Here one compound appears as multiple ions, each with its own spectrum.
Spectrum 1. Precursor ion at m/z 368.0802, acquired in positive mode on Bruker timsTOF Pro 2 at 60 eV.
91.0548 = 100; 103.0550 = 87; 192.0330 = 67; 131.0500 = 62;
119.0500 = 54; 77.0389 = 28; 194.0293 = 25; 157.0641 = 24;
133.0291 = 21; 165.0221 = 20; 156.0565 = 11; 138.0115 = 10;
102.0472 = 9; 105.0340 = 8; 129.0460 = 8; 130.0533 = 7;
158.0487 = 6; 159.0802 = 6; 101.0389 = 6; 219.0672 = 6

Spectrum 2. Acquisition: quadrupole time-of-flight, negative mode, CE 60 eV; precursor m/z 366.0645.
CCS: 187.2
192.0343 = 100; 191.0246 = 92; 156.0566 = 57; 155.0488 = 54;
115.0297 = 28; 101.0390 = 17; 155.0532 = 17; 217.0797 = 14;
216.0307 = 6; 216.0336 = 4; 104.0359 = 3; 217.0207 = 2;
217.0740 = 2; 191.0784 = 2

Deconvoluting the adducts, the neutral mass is 367.0729 from 368.0802 as [M+H]+, 367.0718 from 366.0645 as [M-H]-.
Formula	C19H14ClN3O3
Fragments	from the [M+H]+ precursor, 192.0330 C9H7ClN3+; 131.0500 C9H7O+; 119.0500 C8H7O+; 103.0550 C8H7+; 91.0548 C7H7+
Smiles	O=C1OC(C(=O)Nc2ccc(Cl)cc2-n2cccn2)Cc2ccccc21
